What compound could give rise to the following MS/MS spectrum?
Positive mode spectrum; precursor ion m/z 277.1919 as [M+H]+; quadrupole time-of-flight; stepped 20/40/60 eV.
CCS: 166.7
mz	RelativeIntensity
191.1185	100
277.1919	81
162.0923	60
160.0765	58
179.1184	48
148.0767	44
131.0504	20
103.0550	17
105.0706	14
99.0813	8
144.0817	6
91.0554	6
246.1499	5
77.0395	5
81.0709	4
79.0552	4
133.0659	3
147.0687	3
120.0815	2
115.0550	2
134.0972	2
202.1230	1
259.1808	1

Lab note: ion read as [M+H]+, so M = 277.1919 - 1.0073 = 276.1846 Da.
For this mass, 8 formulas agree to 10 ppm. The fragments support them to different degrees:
C16H24N2O2 +3.1 ppm, 96%
C11H25ClN6 +6.2 ppm, 47%
C9H21FN8O +8.6 ppm, 69%
In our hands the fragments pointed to C16H24N2O2: +3.1 ppm, RDBE 6.
Annotated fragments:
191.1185 C11H15N2O+, loss of C5H10O
179.1184 C10H15N2O+, loss of C6H10O
162.0923 C10H12NO+, loss of C6H13NO
160.0765 C10H10NO+, loss of C6H15NO
148.0767 C9H10NO+, loss of C7H15NO
131.0504 C9H7O+, loss of C7H18N2O
103.0550 C8H7+, loss of C8H18N2O2
Fragment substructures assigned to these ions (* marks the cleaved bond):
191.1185 *C(*)NCCc1cccc(C(=O)NC)c1
179.1184 *NCCc1cccc(C(=O)NC)c1
162.0923 *CCc1cccc(C(=O)NC)c1
160.0765 *CCc1cccc(C(=O)NC)c1
Here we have N-methyl-3-{2-[(3-methyloxan-4-yl)amino]ethyl}benzamide, C16H24N2O2, whose SMILES is CNC(=O)c1cccc(CCNC2CCOCC2C)c1.
